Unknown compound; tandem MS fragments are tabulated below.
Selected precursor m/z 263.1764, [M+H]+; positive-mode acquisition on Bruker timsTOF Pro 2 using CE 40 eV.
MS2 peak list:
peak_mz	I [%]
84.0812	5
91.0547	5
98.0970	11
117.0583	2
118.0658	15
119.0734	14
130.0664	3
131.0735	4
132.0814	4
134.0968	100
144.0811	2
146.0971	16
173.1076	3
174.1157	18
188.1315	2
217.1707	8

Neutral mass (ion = [M+H]+): 263.1764 - 1.0073 = 262.1691 Da.
Neutral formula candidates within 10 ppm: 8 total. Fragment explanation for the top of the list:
C12H23FN2O3 -0.6 ppm, 9%
C15H22N2O2 +3.8 ppm, 97%
C8H19FN8O +9.7 ppm, 85%
C8H19FN8O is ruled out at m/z 217.1707, a fragment that C15H22N2O2 explains as C14H21N2+.
Most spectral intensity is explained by C15H22N2O2; it sits at +3.8 ppm with RDBE 6.
Fragments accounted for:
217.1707 C14H21N2+, loss of formic acid (or H2O + CO) (CH2O2)
174.1157 C11H14N2+, loss of C4H9O2
146.0971 C10H12N+, loss of C5H11NO2
134.0968 C9H12N+, loss of C6H11NO2
119.0734 C8H9N+, loss of C7H14NO2
118.0658 C8H8N+, loss of C7H15NO2
98.0970 C6H12N+, loss of C9H11NO2
Which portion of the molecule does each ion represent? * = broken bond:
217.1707 *C(CC)N1CCN(c2ccccc2C)CC1
174.1157 *N1CCN(c2ccccc2C)CC1
This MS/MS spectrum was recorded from CCC(C(=O)O)N1CCN(c2ccccc2C)CC1, which has the formula C15H22N2O2.
